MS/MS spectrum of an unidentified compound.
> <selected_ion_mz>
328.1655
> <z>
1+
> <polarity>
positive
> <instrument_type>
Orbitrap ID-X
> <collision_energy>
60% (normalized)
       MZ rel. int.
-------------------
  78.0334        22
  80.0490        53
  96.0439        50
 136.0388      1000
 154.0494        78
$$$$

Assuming [M+H]+, subtracting the adduct gives 328.1655 - 1.0073 = 327.1582 Da for the neutral.
Even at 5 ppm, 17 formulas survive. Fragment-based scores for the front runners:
C18H21N3O3 -0.2 ppm, 100%
C13H22ClN7O +2.4 ppm, 100%
C12H22N7O2P +2.9 ppm, 100%
C15H22FN3O4 -3.7 ppm, 100%
Tied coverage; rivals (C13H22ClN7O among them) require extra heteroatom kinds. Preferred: C18H21N3O3, -0.2 ppm, RDBE 10.
Diagnostic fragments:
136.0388 C7H6NO2+, loss of C11H16N2O
96.0439 C5H6NO+, loss of C13H16N2O2
80.0490 C5H6N+, loss of C13H16N2O3
Annotation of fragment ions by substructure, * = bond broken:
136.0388 *C(=O)c1cccnc1OC
96.0439 *Oc1ccncc1
80.0490 *c1ccncc1
Confirmed: COc1ncccc1C(=O)N1CCCC(COc2ccncc2)C1 (C18H21N3O3).
